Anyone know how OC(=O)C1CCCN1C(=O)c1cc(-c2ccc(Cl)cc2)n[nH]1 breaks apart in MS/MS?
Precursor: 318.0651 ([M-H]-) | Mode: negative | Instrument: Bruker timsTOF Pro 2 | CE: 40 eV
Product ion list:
strong (>30%): 274.0753 [C14H13ClN3O-]
medium (5-30%): 177.0228 [C9H6ClN2-] 204.0096 246.0434 [C12H9ClN3O-]
Collision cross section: 174.9
